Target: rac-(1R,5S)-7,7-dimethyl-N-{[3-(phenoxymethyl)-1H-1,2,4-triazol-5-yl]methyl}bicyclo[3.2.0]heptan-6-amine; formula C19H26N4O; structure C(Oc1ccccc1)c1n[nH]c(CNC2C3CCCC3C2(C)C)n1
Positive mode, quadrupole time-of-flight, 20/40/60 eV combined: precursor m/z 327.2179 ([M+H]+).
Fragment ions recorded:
ions = {205.1089: (100, "C10H13N4O+"), 123.1174: (75, "C9H15+"), 81.0707: (61, "C6H9+"), 327.2186: (35, "C19H27N4O+"), 188.0824: (19, "C10H10N3O+"), 79.0551: (14, "C6H7+"), 67.0551: (12, "C5H7+"), 111.0671: (11, "C4H7N4+"), 95.0864: (6, "C7H11+"), 176.0826: (4, "C9H10N3O+"), 107.0501: (4, "C7H7O+"), 77.0395: (3, "C6H5+")}
